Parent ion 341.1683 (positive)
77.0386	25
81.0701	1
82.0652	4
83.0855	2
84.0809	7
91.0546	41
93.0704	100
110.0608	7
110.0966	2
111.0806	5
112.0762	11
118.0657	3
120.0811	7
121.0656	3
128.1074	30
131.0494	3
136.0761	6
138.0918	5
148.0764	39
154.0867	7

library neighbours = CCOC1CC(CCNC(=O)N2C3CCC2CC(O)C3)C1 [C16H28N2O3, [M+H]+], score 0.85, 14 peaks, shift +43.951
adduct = [M+H]+
formula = C17H22F2N2O3
fragments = 128.1074 C7H14NO+; 93.0704 C7H9+; 91.0546 C7H7+
rdbe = 7
groups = alcohol, urea, benzene ring, piperidine, pyrrolidine
smiles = O=C(NCCc1ccccc1OC(F)F)N1C2CCC1CC(O)C2
instrument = Bruker timsTOF Pro 2
collision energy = 40 eV
